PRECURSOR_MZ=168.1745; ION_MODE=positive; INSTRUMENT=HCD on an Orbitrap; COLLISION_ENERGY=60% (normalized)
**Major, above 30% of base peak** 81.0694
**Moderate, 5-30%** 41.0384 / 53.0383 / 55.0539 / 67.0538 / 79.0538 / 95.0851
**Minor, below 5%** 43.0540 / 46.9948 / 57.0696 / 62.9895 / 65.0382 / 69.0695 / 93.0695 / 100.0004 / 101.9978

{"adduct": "[M+H]+", "neutral_mass": "167.1674", "candidate_formulas": "C11H21N (-1.1 ppm)", "formula": "C11H21N", "fragments": "95.0851 C7H11+; 81.0694 C6H9+; 79.0538 C6H7+; 67.0538 C5H7+; 41.0384 C3H5+", "rdbe": "2", "np_class": "Terpenoids; Monoterpenoids; Camphane monoterpenoids", "groups": "secondary amine", "smiles": "C1(C)(C)C2CCC(C2)C1(C)NC", "name": "N,2,3,3-tetramethylbicyclo[2.2.1]heptan-2-amine"}
